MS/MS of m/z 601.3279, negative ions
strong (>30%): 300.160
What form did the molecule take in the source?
[2M-H]-
Q: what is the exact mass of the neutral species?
301.1678
Formula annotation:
C18H23NO3
State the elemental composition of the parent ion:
C36H45N2O6-
Instrument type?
Bruker timsTOF Pro 2
Collision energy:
20 eV
Collision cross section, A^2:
254.6
